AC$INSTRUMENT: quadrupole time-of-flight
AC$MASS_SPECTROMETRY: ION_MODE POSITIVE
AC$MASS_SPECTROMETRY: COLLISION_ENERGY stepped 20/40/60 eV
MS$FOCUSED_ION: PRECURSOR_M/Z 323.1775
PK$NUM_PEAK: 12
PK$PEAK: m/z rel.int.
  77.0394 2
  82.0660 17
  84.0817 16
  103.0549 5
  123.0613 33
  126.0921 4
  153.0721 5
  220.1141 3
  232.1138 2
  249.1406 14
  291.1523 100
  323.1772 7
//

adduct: [M+H]+
neutral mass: 322.1693
precursor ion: C17H24FN2O3+
fragments: 291.1523 C16H20FN2O2+, 249.1406 C14H18FN2O+, 220.1141 C13H15FNO+, 153.0721 C9H10FO+, 126.0921 C7H12NO+, 123.0613 C8H8F+, 84.0817 C5H10N+, 82.0660 C5H8N+
neutral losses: CH4O (methanol) to 291.1523
formula: C17H23FN2O3
rdbe: 7
groups: amide; methoxy; benzene ring; pyrrolidine; aryl fluoride
smiles: COCc1cc(CNC(=O)C2(C)CCN(C(C)=O)C2)ccc1F
name: 1-acetyl-N-{[4-fluoro-3-(methoxymethyl)phenyl]methyl}-3-methylpyrrolidine-3-carboxamide
